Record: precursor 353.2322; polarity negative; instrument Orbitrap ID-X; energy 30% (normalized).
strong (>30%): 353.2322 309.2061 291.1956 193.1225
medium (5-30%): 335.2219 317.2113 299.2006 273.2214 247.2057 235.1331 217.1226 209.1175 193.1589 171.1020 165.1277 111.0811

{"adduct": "[M-H]-", "formula": "C20H34O5", "smiles": "OC(C=CC1C(O)CC(O)C1CC=CCCCC(=O)O)CCCCC", "name": "(Z)-7-[(1R,3R,5S)-3,5-dihydroxy-2-[(E,3S)-3-hydroxyoct-1-enyl]cyclopentyl]hept-5-enoic acid", "reported_from": "Larix sibirica, Homo sapiens, Allium sativum, Allium cepa, among others"}
